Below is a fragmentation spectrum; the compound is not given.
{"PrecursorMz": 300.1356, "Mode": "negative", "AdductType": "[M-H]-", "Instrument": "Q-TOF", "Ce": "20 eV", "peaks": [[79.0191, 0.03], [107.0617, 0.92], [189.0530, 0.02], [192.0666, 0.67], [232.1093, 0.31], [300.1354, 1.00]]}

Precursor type [M-H]-; M(neutral) = 300.1356 + 1.0073 = 301.1429 Da.
Against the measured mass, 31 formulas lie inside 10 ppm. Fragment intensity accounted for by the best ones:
C16H19N3O3 +0.8 ppm, 100%
C9H19N9OS -1.5 ppm, 99%
C14H21F2N3S +1.5 ppm, 99%
C11H20ClN7O +3.6 ppm, 99%
On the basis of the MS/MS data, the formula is C16H19N3O3 (+0.8 ppm; 9 rings and double bonds).
Annotated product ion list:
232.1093 C12H14N3O2-, loss of C4H4O
192.0666 C10H10NO3-, loss of C6H8N2
107.0617 C6H7N2-, loss of C10H11NO3
Rough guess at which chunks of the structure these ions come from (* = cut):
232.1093 *C(=O)NC(C(=O)Nc1ccnc(C)c1)C(C)C
192.0666 *C(=O)C(NC(=O)c1ccco1)C(C)C
107.0617 *Nc1ccnc(C)c1
In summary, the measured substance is Cc1cc(NC(=O)C(NC(=O)c2ccco2)C(C)C)ccn1, of composition C16H19N3O3.
